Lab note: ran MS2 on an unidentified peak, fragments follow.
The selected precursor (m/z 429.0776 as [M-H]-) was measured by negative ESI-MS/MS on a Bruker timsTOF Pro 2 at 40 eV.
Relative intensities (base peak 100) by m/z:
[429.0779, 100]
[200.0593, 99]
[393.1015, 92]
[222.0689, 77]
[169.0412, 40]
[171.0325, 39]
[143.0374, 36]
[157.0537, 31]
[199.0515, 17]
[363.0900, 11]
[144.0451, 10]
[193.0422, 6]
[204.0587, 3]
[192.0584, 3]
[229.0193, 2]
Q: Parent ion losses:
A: ClH (hydrogen chloride) to 393.1015
Q: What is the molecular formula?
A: C22H20Cl2N2O3
Q: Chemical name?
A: N-{[4-(2,4-dichlorophenyl)oxan-4-yl]methyl}-4-oxo-1,4-dihydroquinoline-3-carboxamide
Q: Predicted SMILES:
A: O=C(NCC1(c2ccc(Cl)cc2Cl)CCOCC1)c1c[nH]c2ccccc2c1=O
